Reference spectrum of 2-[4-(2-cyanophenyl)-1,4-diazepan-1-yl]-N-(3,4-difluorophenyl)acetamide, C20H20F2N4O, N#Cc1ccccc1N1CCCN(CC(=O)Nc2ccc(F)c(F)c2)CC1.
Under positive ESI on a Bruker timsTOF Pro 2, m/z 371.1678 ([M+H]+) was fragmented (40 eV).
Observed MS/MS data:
```
'70.065': 116
'82.065': 155
'84.081': 205
'96.081': 69
'129.045': 131
'131.061': 219
'142.046': 222
'144.081': 50
'145.076': 211
'154.065': 112
'157.076': 100
'159.092': 252
'169.076': 110
'171.092': 580
'183.092': 140
'185.107': 71
'186.103': 201
'199.111': 103
'214.134': 1000
'227.100': 46
```
